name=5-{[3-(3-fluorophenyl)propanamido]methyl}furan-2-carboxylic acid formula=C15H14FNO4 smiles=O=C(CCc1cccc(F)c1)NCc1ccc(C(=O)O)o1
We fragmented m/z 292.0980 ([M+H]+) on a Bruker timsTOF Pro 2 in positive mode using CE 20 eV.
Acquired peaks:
- 125.024 | 100 C6H5O3+;
- 274.087 | 54 C15H13FNO3+;
- 245.062 | 43;
- 151.056 | 27 C9H8FO+;
- 177.035 | 16;
- 123.061 | 6 C8H8F+;
- 124.039 | 6 C6H6NO2+;
- 201.072 | 6
Ion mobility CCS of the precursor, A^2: 163.1
